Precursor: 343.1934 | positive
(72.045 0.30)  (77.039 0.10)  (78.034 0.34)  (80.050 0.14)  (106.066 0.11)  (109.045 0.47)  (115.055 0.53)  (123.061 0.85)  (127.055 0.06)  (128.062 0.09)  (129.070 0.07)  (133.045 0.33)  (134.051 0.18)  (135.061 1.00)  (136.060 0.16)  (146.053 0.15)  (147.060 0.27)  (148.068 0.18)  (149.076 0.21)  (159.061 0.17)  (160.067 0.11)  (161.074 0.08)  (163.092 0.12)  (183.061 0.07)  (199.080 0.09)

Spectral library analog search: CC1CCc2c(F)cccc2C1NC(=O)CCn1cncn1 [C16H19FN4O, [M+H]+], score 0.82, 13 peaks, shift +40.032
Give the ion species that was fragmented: [M+H]+
Top-ranked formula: C19H23FN4O
Which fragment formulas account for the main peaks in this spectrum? 135.061 C9H8F+, 123.061 C8H8F+, 109.045 C7H6F+
Which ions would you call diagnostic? 109.045 = fluorobenzyl
Exam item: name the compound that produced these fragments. 6-[4-(4-fluoro-2-methylphenyl)piperidin-1-yl]-N,N-dimethylpyridazine-3-carboxamide
Annotation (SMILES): CN(C)C(=O)c1ccc(N2CCC(c3ccc(F)cc3C)CC2)nn1
Instrument: Bruker timsTOF Pro 2
Collision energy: 60 eV
CCS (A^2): 191.1
